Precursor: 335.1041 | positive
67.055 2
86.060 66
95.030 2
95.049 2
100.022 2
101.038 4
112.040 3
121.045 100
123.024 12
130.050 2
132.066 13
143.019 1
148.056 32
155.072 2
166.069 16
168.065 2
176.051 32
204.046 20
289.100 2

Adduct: [M+H]+
Formula: C16H15FN2O5
Smiles: O=C(O)C1COCCN1C(=O)Cc1coc(-c2ccc(F)cc2)n1
Instrument: Bruker timsTOF Pro 2
Collision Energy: 40 eV
Ccs: 175.1
